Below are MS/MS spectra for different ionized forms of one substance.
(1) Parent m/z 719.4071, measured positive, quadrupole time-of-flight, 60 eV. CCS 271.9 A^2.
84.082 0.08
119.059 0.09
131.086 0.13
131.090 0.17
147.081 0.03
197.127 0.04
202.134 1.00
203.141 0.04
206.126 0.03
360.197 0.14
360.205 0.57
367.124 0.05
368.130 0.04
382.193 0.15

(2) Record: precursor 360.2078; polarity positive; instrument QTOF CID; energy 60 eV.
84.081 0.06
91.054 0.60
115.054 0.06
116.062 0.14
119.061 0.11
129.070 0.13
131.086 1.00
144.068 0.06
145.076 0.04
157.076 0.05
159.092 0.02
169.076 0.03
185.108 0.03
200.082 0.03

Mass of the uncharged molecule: 359.1999 from 719.4071 as [2M+H]+; 359.2005 from 360.2078 as [M+H]+.
formula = C23H25N3O
fragments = from the [M+H]+ precursor, 131.086 C10H11+, 129.070 C10H9+, 119.061 C7H7N2+, 116.062 C9H8+, 91.054 C7H7+
smiles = O=C(C1CCCc2ccccc21)N1CCC(c2c[nH]c3ncccc23)CC1
